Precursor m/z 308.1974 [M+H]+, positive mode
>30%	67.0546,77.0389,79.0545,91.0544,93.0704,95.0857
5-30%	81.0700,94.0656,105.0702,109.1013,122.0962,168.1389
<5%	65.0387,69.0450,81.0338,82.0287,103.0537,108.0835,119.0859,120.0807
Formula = C16H25N3O3
Groups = tertiary amine
Smiles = Cc1noc(COC2CN(C3CCCC34CCOCC4)C2)n1
Name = 3-methyl-5-{[(1-{8-oxaspiro[4.5]decan-1-yl}azetidin-3-yl)oxy]methyl}-1,2,4-oxadiazole
Instrument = Bruker timsTOF Pro 2
Collision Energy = 60 eV
Ccs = 171.6
